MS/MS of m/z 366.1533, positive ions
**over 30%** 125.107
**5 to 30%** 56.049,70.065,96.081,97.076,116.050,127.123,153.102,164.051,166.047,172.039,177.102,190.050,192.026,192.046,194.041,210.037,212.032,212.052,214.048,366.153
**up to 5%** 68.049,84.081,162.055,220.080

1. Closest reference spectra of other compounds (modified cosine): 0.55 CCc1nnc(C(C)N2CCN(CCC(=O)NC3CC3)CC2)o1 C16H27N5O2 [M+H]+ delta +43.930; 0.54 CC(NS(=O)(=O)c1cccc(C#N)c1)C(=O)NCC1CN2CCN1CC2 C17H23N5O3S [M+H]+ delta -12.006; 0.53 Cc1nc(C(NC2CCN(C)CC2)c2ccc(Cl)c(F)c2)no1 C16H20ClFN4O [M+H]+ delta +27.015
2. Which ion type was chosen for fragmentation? [M+H]+
3. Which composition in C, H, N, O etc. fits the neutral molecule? C17H18F3N5O
4. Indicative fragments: 70.065 = pyrrolinium (proline/pyrrolidine immonium)
5. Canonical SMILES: O=C(c1cn(-c2ccccc2C(F)(F)F)nn1)N1CCN2CCCC2C1
6. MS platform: Orbitrap ID-X, MSn scans merged into one pseudo-MS2
7. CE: NCE 20/30/40/60 merged
